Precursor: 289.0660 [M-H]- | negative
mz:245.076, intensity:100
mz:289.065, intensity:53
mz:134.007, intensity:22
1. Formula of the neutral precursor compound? C14H14N2O3S
2. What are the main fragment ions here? 245.076 C13H13N2OS-; 134.007 C7H4NS-
3. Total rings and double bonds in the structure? 9
4. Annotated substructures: carboxylic acid; amide; pyridine; piperidine; thiophene
5. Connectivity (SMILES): O=C(O)C1CCCN(C(=O)c2cnc3ccsc3c2)C1
6. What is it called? (3S)-1-{thieno[3,2-b]pyridine-6-carbonyl}piperidine-3-carboxylic acid
7. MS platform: Bruker timsTOF Pro 2
8. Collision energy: 20 eV
9. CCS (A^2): 176.9
